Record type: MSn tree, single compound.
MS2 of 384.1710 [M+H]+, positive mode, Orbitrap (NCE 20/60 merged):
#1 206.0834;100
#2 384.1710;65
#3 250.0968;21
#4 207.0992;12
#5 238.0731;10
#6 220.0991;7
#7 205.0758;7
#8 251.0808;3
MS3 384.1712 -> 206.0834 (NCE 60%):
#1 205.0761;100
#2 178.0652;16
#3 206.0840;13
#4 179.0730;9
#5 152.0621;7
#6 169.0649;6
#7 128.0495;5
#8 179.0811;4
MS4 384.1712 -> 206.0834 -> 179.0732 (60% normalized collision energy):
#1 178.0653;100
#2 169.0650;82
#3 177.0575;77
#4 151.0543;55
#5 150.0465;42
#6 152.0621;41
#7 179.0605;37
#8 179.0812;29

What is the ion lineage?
C24H22N3O2+ -(C10H12NO2)-> C14H10N2+ -(CHN)-> C13H9N+
From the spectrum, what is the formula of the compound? C24H21N3O2
Structural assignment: O=C(NC(CO)Cc1ccccc1)c1cc(-c2ccncc2)nc2ccccc12
